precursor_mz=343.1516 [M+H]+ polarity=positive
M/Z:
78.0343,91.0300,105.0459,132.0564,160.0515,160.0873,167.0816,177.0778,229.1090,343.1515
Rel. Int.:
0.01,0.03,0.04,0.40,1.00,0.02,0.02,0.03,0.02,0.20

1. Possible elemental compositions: C13H27O8P (-0.1 ppm), C16H18N6O3 (+0.8 ppm), C14H31O3PS2 (-2.6 ppm); 61 CHNOPSFCl formulas within 10 ppm
2. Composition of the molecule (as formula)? C16H18N6O3
3. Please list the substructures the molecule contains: amide; pyridine; imidazole; pyrazole
4. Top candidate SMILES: Cn1cc(OC2COCC2NC(=O)c2cnc3c(c2)ncn3C)cn1
5. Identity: 3-methyl-N-[(3S,4S)-4-[(1-methyl-1H-pyrazol-4-yl)oxy]oxolan-3-yl]-3H-imidazo[4,5-b]pyridine-6-carboxamide
6. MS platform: Bruker timsTOF Pro 2
7. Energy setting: 20/40/60 eV combined
8. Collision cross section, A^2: 182.7
